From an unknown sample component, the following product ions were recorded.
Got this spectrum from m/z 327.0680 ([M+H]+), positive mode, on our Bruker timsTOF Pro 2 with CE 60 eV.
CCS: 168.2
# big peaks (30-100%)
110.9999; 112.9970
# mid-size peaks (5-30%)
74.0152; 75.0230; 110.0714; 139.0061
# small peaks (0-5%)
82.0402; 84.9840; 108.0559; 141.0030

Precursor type [M+H]+; M(neutral) = 327.0680 - 1.0073 = 326.0607 Da.
Taking C13H15ClN4O2S from the 99 candidates at 10 ppm (+0.9 ppm error, RDBE 8).
Fragment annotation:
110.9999 C6H4Cl+, loss of C7H12N4O2S
110.0714 C5H8N3+, loss of C8H8ClNO2S
75.0230 C6H3+, loss of C7H13ClN4O2S
74.0152 C6H2+, loss of C7H14ClN4O2S
Likely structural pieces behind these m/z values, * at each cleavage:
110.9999 *c1ccccc1Cl
110.0714 *n1cnnc1C1CC1
75.0230 *c1ccccc1*
74.0152 *c1ccccc1*
All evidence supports C13H15ClN4O2S with the connectivity O=S(=O)(NCCn1cnnc1C1CC1)c1ccccc1Cl.
